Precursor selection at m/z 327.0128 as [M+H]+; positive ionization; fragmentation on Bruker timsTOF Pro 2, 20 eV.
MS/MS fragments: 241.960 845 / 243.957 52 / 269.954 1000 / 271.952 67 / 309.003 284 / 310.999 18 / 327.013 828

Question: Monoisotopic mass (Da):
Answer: 326.0047
Question: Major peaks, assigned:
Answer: 309.003 C14H11Cl2N2S+, 269.954 C11H6Cl2NOS+, 241.960 C10H6Cl2NS+
Question: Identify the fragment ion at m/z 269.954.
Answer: C11H6Cl2NOS+
Question: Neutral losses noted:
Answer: H2O (water) to 309.003
Question: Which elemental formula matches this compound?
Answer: C14H12Cl2N2OS
Question: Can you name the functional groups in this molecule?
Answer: amide, benzene ring, thiazole, aryl chloride
Question: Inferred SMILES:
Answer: c1sc(-c2ccc(Cl)cc2Cl)nc1CC(=O)NC1CC1
